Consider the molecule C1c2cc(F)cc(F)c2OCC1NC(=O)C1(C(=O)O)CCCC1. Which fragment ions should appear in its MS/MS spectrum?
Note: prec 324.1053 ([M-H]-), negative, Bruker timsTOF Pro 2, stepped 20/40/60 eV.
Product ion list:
**s (30-100%)** 112.0769 [C6H10NO-] 280.1157 [C15H16F2NO2-]
**m (5-30%)** 129.0161 [C6H3F2O-] 138.0927 [C8H12NO-] 143.0319 [C7H5F2O-] 155.0315 [C8H5F2O-] 184.0573
**w (0-5%)** 95.0299 [C6H4F-] 111.0814 142.0243 [C7H4F2O-] 147.0257 [C9H4FO-] 167.0322 [C9H5F2O-]
CCS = 176.6
